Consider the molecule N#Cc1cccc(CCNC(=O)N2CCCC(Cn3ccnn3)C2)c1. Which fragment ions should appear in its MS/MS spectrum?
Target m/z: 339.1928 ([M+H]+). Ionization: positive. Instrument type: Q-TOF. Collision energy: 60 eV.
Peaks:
Ion m/z;RA
194.107;0.10
193.109;0.19
158.084;0.19
157.084;0.13
157.074;0.12
130.066;0.30
111.055;0.23
103.055;0.87
98.097;0.57
97.040;0.15
95.062;0.13
82.040;0.32
82.029;0.25
81.071;0.21
79.055;1.00
78.034;0.11
77.039;0.30
70.067;0.13
70.041;0.16
69.070;0.13
